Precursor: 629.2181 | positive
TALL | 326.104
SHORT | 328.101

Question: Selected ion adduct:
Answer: [2M+Na]+
Question: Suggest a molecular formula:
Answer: C16H18ClN3O
Question: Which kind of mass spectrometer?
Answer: Bruker timsTOF Pro 2
Question: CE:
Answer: 20 eV
Question: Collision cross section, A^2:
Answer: 236.0
